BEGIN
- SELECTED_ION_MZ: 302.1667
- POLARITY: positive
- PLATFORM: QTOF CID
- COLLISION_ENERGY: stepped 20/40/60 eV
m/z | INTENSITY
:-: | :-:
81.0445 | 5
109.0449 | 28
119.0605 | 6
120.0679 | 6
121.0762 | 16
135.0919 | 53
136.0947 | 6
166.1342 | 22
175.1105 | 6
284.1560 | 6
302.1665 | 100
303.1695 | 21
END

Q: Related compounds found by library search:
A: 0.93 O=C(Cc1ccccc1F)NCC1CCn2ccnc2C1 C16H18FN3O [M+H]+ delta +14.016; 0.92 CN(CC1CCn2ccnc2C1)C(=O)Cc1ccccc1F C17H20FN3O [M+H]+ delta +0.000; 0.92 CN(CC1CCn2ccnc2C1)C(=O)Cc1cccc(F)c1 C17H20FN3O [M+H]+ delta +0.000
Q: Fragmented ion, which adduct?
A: [M+H]+
Q: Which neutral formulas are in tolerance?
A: C17H20FN3O (+1.3 ppm), C7H21F2N9S (-4.8 ppm), C12H20F5N3 (+5.6 ppm), C10H17F2N9 (+6.4 ppm); 21 CHNOPSFCl formulas within 10 ppm
Q: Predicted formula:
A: C17H20FN3O
Q: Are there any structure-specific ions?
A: 109.0449 = fluorobenzyl
Q: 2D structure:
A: CN(CC1CCn2ccnc2C1)C(=O)Cc1ccc(F)cc1
